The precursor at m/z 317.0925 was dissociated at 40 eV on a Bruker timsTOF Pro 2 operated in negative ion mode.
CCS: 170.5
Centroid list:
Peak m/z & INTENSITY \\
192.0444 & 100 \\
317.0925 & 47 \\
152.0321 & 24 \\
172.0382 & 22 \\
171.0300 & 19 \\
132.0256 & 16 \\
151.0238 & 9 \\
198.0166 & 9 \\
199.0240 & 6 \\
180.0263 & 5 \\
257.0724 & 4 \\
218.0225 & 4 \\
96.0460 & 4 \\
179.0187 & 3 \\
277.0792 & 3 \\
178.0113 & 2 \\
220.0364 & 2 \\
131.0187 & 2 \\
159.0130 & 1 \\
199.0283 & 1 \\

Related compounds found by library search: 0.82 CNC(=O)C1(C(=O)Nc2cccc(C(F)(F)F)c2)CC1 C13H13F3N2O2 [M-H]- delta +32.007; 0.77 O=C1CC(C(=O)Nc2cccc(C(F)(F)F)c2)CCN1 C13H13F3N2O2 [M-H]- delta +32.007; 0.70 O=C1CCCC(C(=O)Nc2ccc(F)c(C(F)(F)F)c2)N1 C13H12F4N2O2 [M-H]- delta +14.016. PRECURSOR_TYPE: [M-H]-. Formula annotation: C14H14F4N2O2. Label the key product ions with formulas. 192.0444 C8H6F4N-, 172.0382 C8H5F3N-, 152.0321 C8H4F2N-. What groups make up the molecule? amide; lactam; benzene ring; trifluoromethyl. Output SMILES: CN1C(=O)CCC1C(=O)Nc1cccc(C(F)C(F)(F)F)c1. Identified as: 1-methyl-5-oxo-N-[3-(1,2,2,2-tetrafluoroethyl)phenyl]pyrrolidine-2-carboxamide.
